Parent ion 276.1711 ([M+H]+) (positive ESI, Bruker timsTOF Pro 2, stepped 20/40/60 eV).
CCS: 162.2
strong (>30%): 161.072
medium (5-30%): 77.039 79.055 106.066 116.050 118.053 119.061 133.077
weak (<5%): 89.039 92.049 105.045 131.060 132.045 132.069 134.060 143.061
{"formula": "C15H21N3O2", "smiles": "Cc1ccc(-c2n[nH]cc2CNCC2CCCOC2)o1"}
